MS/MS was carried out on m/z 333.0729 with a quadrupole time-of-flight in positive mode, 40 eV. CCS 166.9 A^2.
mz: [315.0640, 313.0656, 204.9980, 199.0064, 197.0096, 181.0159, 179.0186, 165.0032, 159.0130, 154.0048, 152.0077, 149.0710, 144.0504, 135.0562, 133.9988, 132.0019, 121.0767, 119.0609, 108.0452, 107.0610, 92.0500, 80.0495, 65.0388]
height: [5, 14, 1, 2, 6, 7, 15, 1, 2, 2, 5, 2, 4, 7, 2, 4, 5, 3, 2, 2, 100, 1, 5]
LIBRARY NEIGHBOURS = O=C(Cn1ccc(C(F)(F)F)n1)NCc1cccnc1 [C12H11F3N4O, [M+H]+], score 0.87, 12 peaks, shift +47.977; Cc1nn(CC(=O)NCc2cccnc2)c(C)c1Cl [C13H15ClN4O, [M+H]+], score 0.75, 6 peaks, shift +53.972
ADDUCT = [M+H]+
CANDIDATE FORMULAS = C13H12ClF3N4O (+1.4 ppm), C21H10F2O2 (+2.2 ppm), C13H18Cl2N4S (+8.1 ppm), C12H12N8S2 (+9.0 ppm); 96 CHNOPSFCl formulas within 10 ppm
FORMULA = C13H12ClF3N4O
SMILES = Cc1c(Cl)c(C(F)(F)F)nn1CC(=O)NCc1cccnc1
